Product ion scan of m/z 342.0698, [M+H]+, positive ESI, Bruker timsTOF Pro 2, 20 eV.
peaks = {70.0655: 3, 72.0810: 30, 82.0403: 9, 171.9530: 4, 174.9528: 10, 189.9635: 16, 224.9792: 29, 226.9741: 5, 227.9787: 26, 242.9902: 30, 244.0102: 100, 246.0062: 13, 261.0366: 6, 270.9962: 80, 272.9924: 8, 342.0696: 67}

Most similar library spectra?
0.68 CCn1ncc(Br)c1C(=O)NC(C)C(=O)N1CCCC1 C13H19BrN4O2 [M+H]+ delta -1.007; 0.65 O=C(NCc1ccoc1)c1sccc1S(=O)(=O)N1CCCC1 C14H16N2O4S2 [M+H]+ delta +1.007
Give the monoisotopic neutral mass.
341.0616
MolecularFormula:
C12H15N5O3S2
Label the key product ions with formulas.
270.9962 C8H7N4O3S2+, 244.0102 C9H10NO3S2+, 242.9902 C8H7N2O3S2+
Identify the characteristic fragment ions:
70.0655 = pyrrolinium (proline/pyrrolidine immonium)
Putative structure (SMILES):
O=C(NCc1c[nH]nn1)c1sccc1S(=O)(=O)N1CCCC1
Library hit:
3-(pyrrolidine-1-sulfonyl)-N-[(1H-1,2,3-triazol-4-yl)methyl]thiophene-2-carboxamide
